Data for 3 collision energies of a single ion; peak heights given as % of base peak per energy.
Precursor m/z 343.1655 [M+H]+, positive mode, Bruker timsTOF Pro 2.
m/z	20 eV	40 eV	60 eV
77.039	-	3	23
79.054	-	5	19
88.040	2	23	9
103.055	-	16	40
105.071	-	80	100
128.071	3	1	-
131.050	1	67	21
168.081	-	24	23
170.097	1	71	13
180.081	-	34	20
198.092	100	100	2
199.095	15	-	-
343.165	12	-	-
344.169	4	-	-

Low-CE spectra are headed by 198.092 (C13H12NO+); high-CE spectra are headed by 105.071 (C8H9+).
1. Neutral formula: C19H22N2O4
2. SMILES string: O=C(O)CC1CN(C(=O)c2cccn2CCc2ccccc2)CCO1
